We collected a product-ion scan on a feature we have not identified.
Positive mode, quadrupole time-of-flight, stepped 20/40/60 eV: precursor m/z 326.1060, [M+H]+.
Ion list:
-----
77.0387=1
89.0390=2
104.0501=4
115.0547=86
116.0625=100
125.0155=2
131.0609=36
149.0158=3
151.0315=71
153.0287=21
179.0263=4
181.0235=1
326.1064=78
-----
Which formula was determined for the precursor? C18H17ClN3O+. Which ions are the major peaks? 179.0263 C10H8ClO+, 151.0315 C9H8Cl+, 131.0609 C8H7N2+, 116.0625 C9H8+, 115.0547 C9H7+. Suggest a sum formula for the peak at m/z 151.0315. C9H8Cl+. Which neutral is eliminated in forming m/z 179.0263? C8H9N3. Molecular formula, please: C18H16ClN3O. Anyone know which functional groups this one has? amide, benzene ring, imidazole, aryl chloride. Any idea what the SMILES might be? O=C(NCc1nc2ccccc2[nH]1)C1(c2ccc(Cl)cc2)CC1.
